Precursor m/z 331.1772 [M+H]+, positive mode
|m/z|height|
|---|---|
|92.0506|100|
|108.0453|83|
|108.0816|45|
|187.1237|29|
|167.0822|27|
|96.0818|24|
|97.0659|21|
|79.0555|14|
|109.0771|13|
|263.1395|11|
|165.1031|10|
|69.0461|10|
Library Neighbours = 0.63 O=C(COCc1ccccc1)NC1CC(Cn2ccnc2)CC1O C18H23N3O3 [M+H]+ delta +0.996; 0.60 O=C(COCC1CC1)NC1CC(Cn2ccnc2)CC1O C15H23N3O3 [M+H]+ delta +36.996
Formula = C17H22N4O3
Smiles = O=C(COCc1ccncc1)NC1CC(Cn2ccnc2)CC1O
Instrument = Bruker timsTOF Pro 2
Collision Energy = 40 eV
Ccs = 169.8
